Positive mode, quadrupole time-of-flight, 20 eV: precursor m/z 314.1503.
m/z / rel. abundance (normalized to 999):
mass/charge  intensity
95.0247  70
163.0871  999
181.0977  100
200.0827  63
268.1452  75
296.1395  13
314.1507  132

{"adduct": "[M+H]+", "fragments": "268.1452 C16H18N3O+, 200.0827 C11H10N3O+, 163.0871 C9H11N2O+, 95.0247 C4H3N2O+", "formula": "C17H19N3O3", "smiles": "O=C(O)Cc1cccc(NC(=O)c2ccn(C3CCCC3)n2)c1", "name": "2-[3-(1-cyclopentyl-1H-pyrazole-3-amido)phenyl]acetic acid"}
